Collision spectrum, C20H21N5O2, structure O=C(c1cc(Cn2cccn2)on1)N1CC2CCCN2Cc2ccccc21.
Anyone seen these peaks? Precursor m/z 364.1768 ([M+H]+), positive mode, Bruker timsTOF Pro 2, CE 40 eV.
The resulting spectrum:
HIGH (over 30%): 84.0815 132.0449 144.0811 157.0861 172.1117 187.1234 215.1185. MID (5 to 30%): 81.0456 82.0661 118.0658 131.0737 150.0675 158.0951 170.0970 172.0749 176.0461 187.0873 188.1304 213.0666.
